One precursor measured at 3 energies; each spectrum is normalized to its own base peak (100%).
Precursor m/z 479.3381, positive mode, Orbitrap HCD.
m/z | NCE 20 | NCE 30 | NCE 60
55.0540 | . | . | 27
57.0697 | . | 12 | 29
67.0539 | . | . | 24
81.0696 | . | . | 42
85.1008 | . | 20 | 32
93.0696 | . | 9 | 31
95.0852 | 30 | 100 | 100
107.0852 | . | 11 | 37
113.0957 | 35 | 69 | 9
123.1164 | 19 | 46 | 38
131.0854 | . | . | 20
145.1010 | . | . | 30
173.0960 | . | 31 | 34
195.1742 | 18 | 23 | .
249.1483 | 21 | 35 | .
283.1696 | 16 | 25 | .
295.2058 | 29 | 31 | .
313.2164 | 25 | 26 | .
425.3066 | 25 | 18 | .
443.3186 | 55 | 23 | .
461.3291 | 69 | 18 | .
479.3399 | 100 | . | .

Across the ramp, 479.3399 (C28H47O6+) is the base peak at the low end and 95.0852 (C7H11+) at the high end.
Adduct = [M+H]+
Fragments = 461.3291 C28H45O5+, 443.3186 C28H43O4+, 425.3066 C28H41O3+, 313.2164 C21H29O2+, 295.2058 C21H27O+, 283.1696 C19H23O2+, 249.1483 C15H21O3+, 195.1742 C13H23O+
Formula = C28H46O6
Class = Bile acids, alcohols and derivatives
Smiles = CC(C)C(C)CC(O)C(C)(O)C1CCC2(O)C3=CC(=O)C4CC(O)C(O)CC4(C)C3CCC12C
